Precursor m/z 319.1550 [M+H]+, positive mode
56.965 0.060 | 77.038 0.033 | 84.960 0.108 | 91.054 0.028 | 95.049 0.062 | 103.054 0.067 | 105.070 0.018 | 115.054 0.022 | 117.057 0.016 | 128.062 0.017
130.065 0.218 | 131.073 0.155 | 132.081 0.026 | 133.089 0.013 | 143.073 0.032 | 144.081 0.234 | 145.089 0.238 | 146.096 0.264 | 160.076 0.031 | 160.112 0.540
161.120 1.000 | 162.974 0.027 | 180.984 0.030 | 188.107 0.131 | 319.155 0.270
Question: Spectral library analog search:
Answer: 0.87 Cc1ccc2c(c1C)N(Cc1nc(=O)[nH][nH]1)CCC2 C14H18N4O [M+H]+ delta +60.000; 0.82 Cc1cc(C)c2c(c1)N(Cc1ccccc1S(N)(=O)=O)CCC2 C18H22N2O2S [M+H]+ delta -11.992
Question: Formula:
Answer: C19H18N4O
Question: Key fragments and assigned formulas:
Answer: 161.120 C11H15N+, 160.112 C11H14N+, 146.096 C10H12N+
Question: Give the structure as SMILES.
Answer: Cc1cc(C)c2c(c1)CCCN2C(=O)c1nnc2ccccc2n1
Question: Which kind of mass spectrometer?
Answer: Orbitrap ID-X, MSn scans merged into one pseudo-MS2
Question: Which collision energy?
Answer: NCE 20/30/40/60 merged
